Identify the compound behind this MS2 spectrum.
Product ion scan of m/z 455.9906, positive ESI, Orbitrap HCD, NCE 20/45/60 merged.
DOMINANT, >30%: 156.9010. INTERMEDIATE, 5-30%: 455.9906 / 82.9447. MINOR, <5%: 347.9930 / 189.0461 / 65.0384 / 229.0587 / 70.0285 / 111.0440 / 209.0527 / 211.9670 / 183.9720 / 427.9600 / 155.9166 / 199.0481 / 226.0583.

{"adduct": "[M+H]+", "formula": "C16H11Cl3F3N3O3", "class": "Azoles / Pyrazoles", "name": "Pyr3", "smiles": "CCOC(=O)c1cnn(-c2ccc(NC(=O)C(Cl)=C(Cl)Cl)cc2)c1C(F)(F)F"}
